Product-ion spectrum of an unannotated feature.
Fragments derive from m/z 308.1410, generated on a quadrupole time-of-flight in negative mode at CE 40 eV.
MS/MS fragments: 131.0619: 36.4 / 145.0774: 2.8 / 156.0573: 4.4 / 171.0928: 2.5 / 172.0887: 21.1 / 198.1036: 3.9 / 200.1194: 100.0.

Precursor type [M-H]-; M(neutral) = 308.1410 + 1.0073 = 309.1483 Da.
27 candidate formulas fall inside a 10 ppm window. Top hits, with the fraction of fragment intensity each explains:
C18H19N3O2 +1.8 ppm, 100%
C15H20FN3O3 -1.9 ppm, 100%
C13H20ClN7 +4.5 ppm, 100%
C16H18F3N3 +9.7 ppm, 100%
C13H17F2N7 -9.9 ppm, 100%
Explained-intensity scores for C18H19N3O2 and C13H20ClN7 are indistinguishable; the molecular formula is C18H19N3O2 (+1.8 ppm, RDBE 11).
Annotated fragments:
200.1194 C12H14N3-, loss of C6H4O2
198.1036 C12H12N3-, loss of C6H6O2
172.0887 C10H10N3-, loss of C8H8O2
156.0573 C9H6N3-, loss of C9H12O2
131.0619 C8H7N2-, loss of C10H11NO2
The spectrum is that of 2-(furan-3-yl)-1-[2-(5-methyl-1H-1,3-benzodiazol-2-yl)pyrrolidin-1-yl]ethan-1-one, C18H19N3O2, SMILES Cc1ccc2[nH]c(C3CCCN3C(=O)Cc3ccoc3)nc2c1.
Isomers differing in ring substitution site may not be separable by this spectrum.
